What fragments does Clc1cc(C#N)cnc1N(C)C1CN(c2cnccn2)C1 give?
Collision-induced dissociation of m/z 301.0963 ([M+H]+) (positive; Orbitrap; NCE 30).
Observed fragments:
> 30 %: [134.071 [C7H8N3+]]
5–30 %: [96.055 [C4H6N3+], 107.060 [C6H7N2+], 135.079 [C7H9N3+], 192.032 [C9H7ClN3+], 206.048 [C10H9ClN3+], 301.097 [C14H14ClN6+]]
≤ 5 %: [108.055 [C5H6N3+]]
